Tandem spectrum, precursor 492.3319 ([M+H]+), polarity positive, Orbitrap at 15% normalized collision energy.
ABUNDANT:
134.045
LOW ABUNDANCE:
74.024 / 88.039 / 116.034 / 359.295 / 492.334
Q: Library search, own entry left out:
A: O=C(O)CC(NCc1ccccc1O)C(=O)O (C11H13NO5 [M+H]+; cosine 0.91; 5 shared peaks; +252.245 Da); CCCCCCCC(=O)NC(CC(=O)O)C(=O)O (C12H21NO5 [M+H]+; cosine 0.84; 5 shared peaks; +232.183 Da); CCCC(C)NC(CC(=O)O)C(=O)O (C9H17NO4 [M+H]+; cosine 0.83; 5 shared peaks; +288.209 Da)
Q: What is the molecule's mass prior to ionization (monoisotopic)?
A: 491.3247
Q: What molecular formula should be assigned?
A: C28H45NO6
Q: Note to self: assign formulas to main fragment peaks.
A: 359.295 C24H39O2+, 134.045 C4H8NO4+, 116.034 C4H6NO3+
Q: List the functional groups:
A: carboxylic acid; ester; primary amine; steroid-type tetracycle
Q: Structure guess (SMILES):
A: CC(CCC(=O)O)C1CCC2C3CCC4CC(OC(=O)C(N)CC(=O)O)CCC4(C)C3CCC12C
Q: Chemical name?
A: alpha-2,3-sialyltransferase-IN-1
